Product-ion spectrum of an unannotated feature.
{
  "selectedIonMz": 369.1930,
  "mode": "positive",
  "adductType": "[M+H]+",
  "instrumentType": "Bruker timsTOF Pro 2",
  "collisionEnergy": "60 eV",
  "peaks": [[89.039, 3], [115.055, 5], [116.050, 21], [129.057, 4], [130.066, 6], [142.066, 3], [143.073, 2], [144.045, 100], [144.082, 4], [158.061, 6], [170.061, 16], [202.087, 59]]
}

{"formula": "C20H24N4O3", "smiles": "COCCn1cc(C(=O)NC2(c3noc(C)n3)CCCC2)c2ccccc21", "name": "1-(2-methoxyethyl)-N-[1-(5-methyl-1,2,4-oxadiazol-3-yl)cyclopentyl]-1H-indole-3-carboxamide"}
